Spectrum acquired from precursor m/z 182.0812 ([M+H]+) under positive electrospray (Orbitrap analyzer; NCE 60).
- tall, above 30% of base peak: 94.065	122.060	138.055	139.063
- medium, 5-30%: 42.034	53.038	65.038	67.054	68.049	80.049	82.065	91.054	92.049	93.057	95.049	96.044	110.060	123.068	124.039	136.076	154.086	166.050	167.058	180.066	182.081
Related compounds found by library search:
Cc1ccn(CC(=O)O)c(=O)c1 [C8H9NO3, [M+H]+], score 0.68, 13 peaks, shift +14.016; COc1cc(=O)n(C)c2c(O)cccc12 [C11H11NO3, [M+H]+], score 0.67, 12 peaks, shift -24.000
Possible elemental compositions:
C9H11NO3 (+0.2 ppm), C7H13F2NS (+1.4 ppm), C4H12ClN5O (+4.9 ppm)
Elemental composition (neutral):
C9H11NO3
Compound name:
5-ethyl-1-methyl-6-oxo-1,6-dihydropyridine-3-carboxylic acid
2D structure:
C(C)c1cc(C(=O)O)cn(C)c1=O
